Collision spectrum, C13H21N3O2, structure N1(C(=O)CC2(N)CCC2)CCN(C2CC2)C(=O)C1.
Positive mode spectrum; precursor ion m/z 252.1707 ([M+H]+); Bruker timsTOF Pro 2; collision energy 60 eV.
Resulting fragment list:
strong (above 30% of base peak): 70.0650 [C4H8N+] / 82.0650 [C5H8N+] / 84.0818 [C5H10N+]
medium (5-30%): 67.0540 [C5H7+] / 69.0572 [C4H7N+] / 70.0287 [C3H4NO+] / 80.0475 [C5H6N+] / 81.0452 [C4H5N2+] / 82.0522 [C4H6N2+] / 83.0606 [C4H7N2+] / 93.0560 [C6H7N+] / 94.0631 / 94.0669 / 97.0413 [C4H5N2O+] / 97.0760 [C5H9N2+] / 137.1075 [C8H13N2+] / 139.0845 [C7H11N2O+]
CCS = 164.6
